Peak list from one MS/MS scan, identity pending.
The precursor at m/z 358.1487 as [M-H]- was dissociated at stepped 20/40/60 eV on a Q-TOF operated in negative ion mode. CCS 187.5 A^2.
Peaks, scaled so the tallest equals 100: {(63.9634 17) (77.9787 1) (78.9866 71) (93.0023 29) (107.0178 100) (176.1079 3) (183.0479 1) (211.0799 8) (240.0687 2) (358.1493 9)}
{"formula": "C20H25NO3S", "name": "N-(1-phenylethyl)-2-(3-phenylpropanesulfonyl)propanamide", "smiles": "CC(NC(=O)C(C)S(=O)(=O)CCCc1ccccc1)c1ccccc1"}
